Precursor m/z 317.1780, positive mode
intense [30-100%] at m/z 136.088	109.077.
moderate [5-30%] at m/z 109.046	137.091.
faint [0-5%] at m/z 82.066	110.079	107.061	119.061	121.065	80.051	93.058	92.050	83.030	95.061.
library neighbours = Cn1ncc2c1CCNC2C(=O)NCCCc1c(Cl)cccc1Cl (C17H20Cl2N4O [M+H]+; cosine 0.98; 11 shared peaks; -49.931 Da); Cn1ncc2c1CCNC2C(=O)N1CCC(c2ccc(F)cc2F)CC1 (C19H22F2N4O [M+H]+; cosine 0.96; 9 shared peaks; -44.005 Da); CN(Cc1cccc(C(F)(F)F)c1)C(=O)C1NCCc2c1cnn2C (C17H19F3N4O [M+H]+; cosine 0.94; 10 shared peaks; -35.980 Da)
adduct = [M+H]+
candidate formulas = C17H21FN4O (+2.5 ppm), C20H20N4 (+6.1 ppm), C12H21F5N4 (+6.6 ppm), C14H25FN4OS (-8.2 ppm), C11H26ClFN4O3 (+9.4 ppm); 25 CHNOPSFCl formulas within 10 ppm
formula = C17H21FN4O
smiles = CCN(Cc1cccc(F)c1)C(=O)C1NCCc2c1cnn2C
instrument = Bruker timsTOF Pro 2
collision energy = 60 eV
ccs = 176.9
